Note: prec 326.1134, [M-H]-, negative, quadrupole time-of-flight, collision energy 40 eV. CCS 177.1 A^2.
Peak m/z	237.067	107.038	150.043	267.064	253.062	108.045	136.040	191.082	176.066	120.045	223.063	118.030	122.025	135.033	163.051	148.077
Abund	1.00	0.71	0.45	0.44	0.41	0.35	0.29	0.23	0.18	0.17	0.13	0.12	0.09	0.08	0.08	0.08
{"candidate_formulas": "C9H21N5O6S (-1.8 ppm), C17H17N3O4 (-3.8 ppm), C20H19ClFN (+5.1 ppm), C10H17ClF3N7 (+6.3 ppm); 52 CHNOPSFCl formulas within 10 ppm", "formula": "C17H17N3O4", "smiles": "Cc1cc(=O)c(C(=O)N(Cc2ccc([N+](=O)[O-])cc2)C2CC2)c[nH]1", "name": "N-cyclopropyl-6-methyl-N-[(4-nitrophenyl)methyl]-4-oxo-1,4-dihydropyridine-3-carboxamide"}
